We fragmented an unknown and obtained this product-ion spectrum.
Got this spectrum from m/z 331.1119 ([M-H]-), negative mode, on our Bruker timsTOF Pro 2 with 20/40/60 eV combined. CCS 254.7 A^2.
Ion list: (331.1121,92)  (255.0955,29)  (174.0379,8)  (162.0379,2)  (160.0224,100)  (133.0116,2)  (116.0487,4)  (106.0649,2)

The [M-H]- assignment implies a neutral mass of 331.1119 + 1.0073 = 332.1192 Da.
Mass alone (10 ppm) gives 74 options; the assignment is C17H20N2O3S, error -0.9 ppm, RDBE 9.
Explaining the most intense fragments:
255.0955 C15H15N2S-, loss of C2H4O3
174.0379 C10H8NS-, loss of C7H11NO3
160.0224 C9H6NS-, loss of C8H13NO3
Putative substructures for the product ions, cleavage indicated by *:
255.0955 *CC1(*)CCN(Cc2ncc(-c3ccccc3)s2)C1
174.0379 *Cc1ncc(-c2ccccc2)s1
160.0224 *c1ncc(-c2ccccc2)s1
Note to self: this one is COCC1(C(=O)O)CCN(Cc2ncc(-c3ccccc3)s2)C1, C17H20N2O3S.
